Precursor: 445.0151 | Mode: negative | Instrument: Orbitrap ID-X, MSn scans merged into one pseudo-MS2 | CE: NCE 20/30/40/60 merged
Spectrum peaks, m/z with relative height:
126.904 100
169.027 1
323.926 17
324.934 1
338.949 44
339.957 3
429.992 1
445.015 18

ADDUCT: [M-H]-
NEUTRAL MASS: 446.0240
FORMULA: C18H15IN4O2
FRAGMENTS: 338.949 C11H6IN3O2-, 323.926 C10H3IN3O2-, 126.904 I-
SMILES: c1(=O)[nH]c2cnc3cc(I)c(OC)cc3c2n1C(C)c1ccccn1
